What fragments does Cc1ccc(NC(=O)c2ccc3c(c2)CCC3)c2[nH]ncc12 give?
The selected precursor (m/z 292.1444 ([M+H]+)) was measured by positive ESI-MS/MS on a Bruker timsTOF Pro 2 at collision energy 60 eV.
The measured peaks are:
TALL, over 30%: 77.039 [C6H5+],91.054 [C7H7+],104.050 [C7H6N+],115.055 [C9H7+],117.070 [C9H9+]
MEDIUM, 5 to 30%: 78.034,103.055 [C8H7+],121.029,145.065 [C10H9O+]
SHORT, up to 5%: 102.046 [C8H6+],107.013,131.061 [C8H7N2+],149.023,219.092,245.106,274.136 [C18H16N3+]
